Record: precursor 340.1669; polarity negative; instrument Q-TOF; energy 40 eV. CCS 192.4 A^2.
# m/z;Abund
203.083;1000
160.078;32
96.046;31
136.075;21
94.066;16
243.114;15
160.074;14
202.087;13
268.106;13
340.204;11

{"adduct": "[M-H]-", "formula": "C19H23N3O3", "fragments": "203.083 C11H11N2O2-; 160.078 C10H10NO-; 96.046 C5H6NO-", "smiles": "c1(C(C)(C)NC(=O)c2ccc(N3CCCC3=O)cc2)c(C)noc1C"}
